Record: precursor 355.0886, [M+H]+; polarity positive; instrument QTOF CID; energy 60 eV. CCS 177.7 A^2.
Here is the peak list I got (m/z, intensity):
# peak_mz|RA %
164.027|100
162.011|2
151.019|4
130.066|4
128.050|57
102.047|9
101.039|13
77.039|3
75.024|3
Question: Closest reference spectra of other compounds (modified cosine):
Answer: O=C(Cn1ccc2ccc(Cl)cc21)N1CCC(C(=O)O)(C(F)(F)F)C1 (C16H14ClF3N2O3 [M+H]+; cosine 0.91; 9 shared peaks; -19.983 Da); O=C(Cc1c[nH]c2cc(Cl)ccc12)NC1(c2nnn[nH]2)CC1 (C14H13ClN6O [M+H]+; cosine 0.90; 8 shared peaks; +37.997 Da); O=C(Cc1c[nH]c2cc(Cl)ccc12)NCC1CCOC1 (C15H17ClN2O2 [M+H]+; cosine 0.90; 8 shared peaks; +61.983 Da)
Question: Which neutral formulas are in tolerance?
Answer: C16H19ClN2O3S (+2.4 ppm), C12H23N2O4PS2 (-6.7 ppm), C16H22Cl2F2S (+7.3 ppm), C11H17ClF2N6OS (-7.9 ppm); 128 CHNOPSFCl formulas within 10 ppm
Question: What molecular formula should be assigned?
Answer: C16H19ClN2O3S
Question: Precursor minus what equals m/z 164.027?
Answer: C7H13NO3S
Question: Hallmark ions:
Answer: 77.039 = phenyl
Question: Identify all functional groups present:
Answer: amide; sulfone; benzene ring; indole; pyrrolidine; aryl chloride
Question: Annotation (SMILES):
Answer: CS(=O)(=O)CC1CCN(C(=O)Cn2ccc3ccc(Cl)cc32)C1
Question: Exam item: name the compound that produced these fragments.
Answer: 2-(6-chloro-1H-indol-1-yl)-1-[3-(methanesulfonylmethyl)pyrrolidin-1-yl]ethan-1-one
